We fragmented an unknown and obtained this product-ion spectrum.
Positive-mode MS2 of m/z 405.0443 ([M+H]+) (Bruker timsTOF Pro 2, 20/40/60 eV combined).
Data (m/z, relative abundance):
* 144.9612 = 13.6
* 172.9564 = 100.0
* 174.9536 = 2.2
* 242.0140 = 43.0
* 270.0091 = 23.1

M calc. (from [M+H]+): 405.0443 - 1.0073 = 404.0370 Da
Accurate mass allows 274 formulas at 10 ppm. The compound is C16H18Cl2N2O4S (+1.5 ppm, 8 rings plus double bonds).
Assign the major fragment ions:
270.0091 C12H10Cl2NO2+, loss of C4H9NO2S
242.0140 C11H10Cl2NO+, loss of C5H9NO3S
144.9612 C6H3Cl2+, loss of C10H16N2O4S
Candidate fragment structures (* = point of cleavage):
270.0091 *C(=O)C1CCCN1C(=O)c1ccc(Cl)c(Cl)c1
242.0140 *C1CCCN1C(=O)c1ccc(Cl)c(Cl)c1
144.9612 *c1ccc(Cl)c(Cl)c1
Correct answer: O=C(NC1CCS(=O)(=O)C1)C1CCCN1C(=O)c1ccc(Cl)c(Cl)c1 with formula C16H18Cl2N2O4S
